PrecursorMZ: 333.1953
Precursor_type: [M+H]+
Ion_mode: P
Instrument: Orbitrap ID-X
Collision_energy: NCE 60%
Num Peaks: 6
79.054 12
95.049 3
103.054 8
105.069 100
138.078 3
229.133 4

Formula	C22H24N2O
Smiles	Cc1cc(NCCc2ccccc2)cc(=O)n1CCc1ccccc1
